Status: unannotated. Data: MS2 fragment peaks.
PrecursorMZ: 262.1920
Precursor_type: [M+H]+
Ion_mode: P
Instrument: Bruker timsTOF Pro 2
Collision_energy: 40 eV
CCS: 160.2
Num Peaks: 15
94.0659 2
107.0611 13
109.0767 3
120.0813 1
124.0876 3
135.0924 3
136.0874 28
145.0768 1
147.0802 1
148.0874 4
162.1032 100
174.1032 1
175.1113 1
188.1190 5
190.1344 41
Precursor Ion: C15H24N3O+
Formula: C15H23N3O
Smiles: C1CCN(c2nc(C)cc(C)n2)CC1OCC1CC1
Name: 2-[3-(cyclopropylmethoxy)piperidin-1-yl]-4,6-dimethylpyrimidine
